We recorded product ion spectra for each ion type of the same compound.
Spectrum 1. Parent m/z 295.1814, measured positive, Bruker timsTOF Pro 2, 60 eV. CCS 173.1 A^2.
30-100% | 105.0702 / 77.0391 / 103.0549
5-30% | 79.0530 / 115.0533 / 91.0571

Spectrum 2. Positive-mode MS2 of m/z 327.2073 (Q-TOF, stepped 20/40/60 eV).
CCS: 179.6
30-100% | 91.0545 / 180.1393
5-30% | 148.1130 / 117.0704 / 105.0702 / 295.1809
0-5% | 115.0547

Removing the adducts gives 326.2003 from 295.1814 as [M+H-CH3OH]+, 326.2000 from 327.2073 as [M+H]+.
Formula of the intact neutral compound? C20H26N2O2
Write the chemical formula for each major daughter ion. from the [M+H-CH3OH]+ precursor, 115.0533 C9H7+; 105.0702 C8H9+; 103.0549 C8H7+; 79.0530 C6H7+; 77.0391 C6H5+
Substance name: 3-(1-methoxy-3-phenylpropan-2-yl)-3-methyl-1-[(3-methylphenyl)methyl]urea
Inferred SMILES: COCC(Cc1ccccc1)N(C)C(=O)NCc1cccc(C)c1
